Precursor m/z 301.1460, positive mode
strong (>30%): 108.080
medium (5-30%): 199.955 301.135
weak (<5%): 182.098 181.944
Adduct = [M+H]+
Candidate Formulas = C16H17FN4O (+0.3 ppm), C12H22F2O6 (+0.9 ppm), C11H17F5N4 (+4.6 ppm), C15H21FO5 (+4.7 ppm); 15 CHNOPSFCl formulas within 5 ppm
Formula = C16H17FN4O
Smiles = Fc1ccc2c(c1)c(C(=O)NCc1ccc(C)n1C)nn2C
Instrument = Orbitrap ID-X
Collision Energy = NCE 20
